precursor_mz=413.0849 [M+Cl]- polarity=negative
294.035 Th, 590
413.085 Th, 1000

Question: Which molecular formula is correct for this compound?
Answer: C17H16F6N2O
Question: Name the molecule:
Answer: mefloquine
Question: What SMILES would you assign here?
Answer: FC(F)(F)c1cccc2c(C(O)C3CCCCN3)cc(C(F)(F)F)nc12
Question: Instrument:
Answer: Orbitrap ID-X
Question: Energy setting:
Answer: NCE 15%
